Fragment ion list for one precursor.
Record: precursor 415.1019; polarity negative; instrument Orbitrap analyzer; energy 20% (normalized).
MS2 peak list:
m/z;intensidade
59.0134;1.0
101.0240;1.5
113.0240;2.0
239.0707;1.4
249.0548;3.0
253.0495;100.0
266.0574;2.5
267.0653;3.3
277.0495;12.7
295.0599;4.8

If [M-H]- is correct, the neutral compound is 415.1019 + 1.0073 = 416.1092 Da.
Mass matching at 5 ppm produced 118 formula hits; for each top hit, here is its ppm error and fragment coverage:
C14H17FN6O8 0.0 ppm, 100%
C20H23F3O2S2 0.0 ppm, 100%
C21H20O9 -3.7 ppm, 100%
Coverage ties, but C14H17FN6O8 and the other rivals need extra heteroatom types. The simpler C21H20O9 is right (-3.7 ppm; RDBE 12).
Subformula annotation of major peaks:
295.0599 C17H11O5-, loss of C4H8O4
277.0495 C17H9O4-, loss of C4H10O5
267.0653 C16H11O4-, loss of C5H8O5
253.0495 C15H9O4-, loss of an anhydrohexose (C6H10O5)
249.0548 C16H9O3-, loss of C5H10O6
Annotation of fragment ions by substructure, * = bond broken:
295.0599 *C(O)C(*)Oc1cc(C)cc2c1C(=O)c1c(O)cccc1C2=O
267.0653 *C(*)Oc1cc(C)cc2c1C(=O)c1c(O)cccc1C2=O
253.0495 *Oc1cc(C)cc2c1C(=O)c1c(O)cccc1C2=O
Identify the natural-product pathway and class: Polyketides > Polycyclic aromatic polyketides
Taxa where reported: Picramnia latifolia
The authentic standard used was Chrysophanein, C21H20O9, SMILES C1(CO)OC(Oc2cc(C)cc3c2C(=O)c2c(O)cccc2C3=O)C(O)C(O)C1O.
